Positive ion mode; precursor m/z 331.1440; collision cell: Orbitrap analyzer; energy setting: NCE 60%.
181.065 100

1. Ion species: [M+H-H2O]+
2. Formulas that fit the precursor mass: C13H21F5N2O3 (+0.2 ppm), C21H20N2O3 (-0.3 ppm), C13H22ClFN6O2 (-1.1 ppm), C17H24F3O2P (+2.0 ppm), C16H29ClN2S2 (+3.5 ppm); 32 CHNOPSFCl formulas within 5 ppm
3. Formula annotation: C21H20N2O3
4. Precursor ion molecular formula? C21H19N2O2+
5. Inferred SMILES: Cn1cccc1C(O)CNC(=O)C1c2ccccc2Oc2ccccc21
